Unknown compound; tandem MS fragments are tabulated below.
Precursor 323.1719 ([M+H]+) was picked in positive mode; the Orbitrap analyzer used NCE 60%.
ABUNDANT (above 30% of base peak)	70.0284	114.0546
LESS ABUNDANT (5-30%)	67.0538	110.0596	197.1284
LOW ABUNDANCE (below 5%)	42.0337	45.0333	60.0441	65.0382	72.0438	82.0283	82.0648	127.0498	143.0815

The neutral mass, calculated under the [M+H]+ assumption, is 323.1719 - 1.0073 = 322.1646 Da.
Tolerance 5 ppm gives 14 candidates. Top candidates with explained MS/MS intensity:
C15H22N4O4 +1.6 ppm, 100%
C12H23FN4O5 -1.9 ppm, 100%
C13H27N2O5P -3.5 ppm, 100%
C10H23ClN8O2 +4.3 ppm, 100%
C9H23N8O3P +4.8 ppm, 100%
Tied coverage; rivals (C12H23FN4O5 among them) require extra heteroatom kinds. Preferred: C15H22N4O4, +1.6 ppm, RDBE 7.
Observed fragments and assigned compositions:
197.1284 C10H17N2O2+, loss of C5H6N2O2
114.0546 C5H8NO2+, loss of C10H15N3O2
110.0596 C6H8NO+, loss of C9H15N3O3
70.0284 C3H4NO+, loss of C12H19N3O3
67.0538 C5H7+, loss of C10H16N4O4
42.0337 C2H4N+, loss of C13H19N3O4
Q: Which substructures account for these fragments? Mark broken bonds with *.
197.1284 *C1CCCN(C(=O)N2CCOCC2)C1
114.0546 *C(=O)N1CCOCC1
110.0596 *C(=O)N1CCCC(*)C1
Verdict: COc1cncc(OC2CCCN(C(=O)N3CCOCC3)C2)n1 (formula C15H22N4O4).
